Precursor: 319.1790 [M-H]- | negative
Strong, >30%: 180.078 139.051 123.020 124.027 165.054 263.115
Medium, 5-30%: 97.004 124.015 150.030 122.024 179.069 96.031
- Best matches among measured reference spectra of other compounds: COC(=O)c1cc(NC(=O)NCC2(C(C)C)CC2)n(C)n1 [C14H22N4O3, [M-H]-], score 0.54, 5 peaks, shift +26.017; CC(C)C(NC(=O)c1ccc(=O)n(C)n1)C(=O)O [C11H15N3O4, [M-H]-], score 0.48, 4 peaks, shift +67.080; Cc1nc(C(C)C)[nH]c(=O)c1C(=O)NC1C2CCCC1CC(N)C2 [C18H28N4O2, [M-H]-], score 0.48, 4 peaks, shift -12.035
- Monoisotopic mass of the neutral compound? 320.1848
- Which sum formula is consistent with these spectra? C16H24N4O3
- Formula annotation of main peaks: 263.115 C12H15N4O3-; 180.078 C8H10N3O2-; 150.030 C6H4N3O2-; 124.027 C5H4N2O2-; 123.020 C5H3N2O2-
- Structural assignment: Cn1nc(C(=O)NC2(C)CCC2)c(O)c1C(=O)NC1(C)CCC1
- Instrument: Bruker timsTOF Pro 2
- Which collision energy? 60 eV
- CCS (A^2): 186.1
